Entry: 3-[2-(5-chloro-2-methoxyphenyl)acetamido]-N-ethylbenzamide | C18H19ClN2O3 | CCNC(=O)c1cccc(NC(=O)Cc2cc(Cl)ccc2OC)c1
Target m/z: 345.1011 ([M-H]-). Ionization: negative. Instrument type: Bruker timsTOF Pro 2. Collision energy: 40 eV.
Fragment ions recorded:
mz,intensity
118.0300,30
140.0036,100
155.0275,5
166.0066,5
189.0666,8
